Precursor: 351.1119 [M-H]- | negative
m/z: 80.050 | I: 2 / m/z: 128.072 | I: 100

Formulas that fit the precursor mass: C17H21ClN2O4 (+0.5 ppm), C18H16F4N2O (-2.0 ppm), C15H17F5N2O2 (-5.2 ppm), C16H21F4O2P (-6.7 ppm); 89 CHNOPSFCl formulas within 10 ppm
Proposed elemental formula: C17H21ClN2O4
Give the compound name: 1-[3-(4-chlorophenyl)-3-acetamidopropanoyl]-3-methylpyrrolidine-3-carboxylic acid
Structure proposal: CC(=O)NC(CC(=O)N1CCC(C)(C(=O)O)C1)c1ccc(Cl)cc1
Instrument: Bruker timsTOF Pro 2
Which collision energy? 60 eV
CCS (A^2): 182.1
